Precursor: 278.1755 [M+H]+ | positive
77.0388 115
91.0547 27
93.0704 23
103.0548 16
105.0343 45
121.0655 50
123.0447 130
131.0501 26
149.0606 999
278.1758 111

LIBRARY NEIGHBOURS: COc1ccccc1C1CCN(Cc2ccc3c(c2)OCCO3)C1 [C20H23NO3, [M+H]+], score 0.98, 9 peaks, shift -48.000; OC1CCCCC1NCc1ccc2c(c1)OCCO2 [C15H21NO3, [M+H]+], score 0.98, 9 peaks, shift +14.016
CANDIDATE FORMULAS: C16H23NO3 (+1.6 ppm), C14H25F2NS (+2.3 ppm), C11H24ClN5O (+4.6 ppm), C9H20FN7O2 (+7.1 ppm); 8 CHNOPSFCl formulas within 10 ppm
FORMULA: C16H23NO3
PRECURSOR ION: C16H24NO3+
FRAGMENTS: 149.0606 C9H9O2+; 123.0447 C7H7O2+; 121.0655 C8H9O+; 105.0343 C7H5O+; 77.0388 C6H5+
DIAGNOSTIC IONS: 91.0547 = benzyl/tropylium; 77.0388 = phenyl
GROUPS: tertiary amine, benzene ring, piperidine
SMILES: C1CC(OCC)CN(Cc2ccc3c(c2)OCCO3)C1
NAME: 1-[(2,3-dihydro-1,4-benzodioxin-6-yl)methyl]-3-ethoxypiperidine
INSTRUMENT: Bruker timsTOF Pro 2
COLLISION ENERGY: 20/40/60 eV combined
CCS: 164.9
